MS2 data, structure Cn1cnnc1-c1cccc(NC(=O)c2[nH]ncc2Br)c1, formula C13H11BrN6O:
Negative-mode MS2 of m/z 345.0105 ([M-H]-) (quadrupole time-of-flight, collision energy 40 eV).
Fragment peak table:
Major, over 30%: 78.919 [Br-] / 117.929 / 144.940 [C3H2BrN2-] | Moderate, 5 to 30%: 65.014 [C3HN2-] / 274.993
